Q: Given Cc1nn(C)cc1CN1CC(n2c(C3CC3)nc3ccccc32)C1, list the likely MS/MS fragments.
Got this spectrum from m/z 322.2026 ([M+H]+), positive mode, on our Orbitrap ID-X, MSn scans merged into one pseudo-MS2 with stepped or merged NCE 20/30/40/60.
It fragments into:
peaks = [(42.0339,11,"C2H4N+"),(68.0493,16,"C4H6N+"),(109.0758,100,"C6H9N2+"),(164.1182,12,"C9H14N3+"),(322.2029,11,"C19H24N5+")]
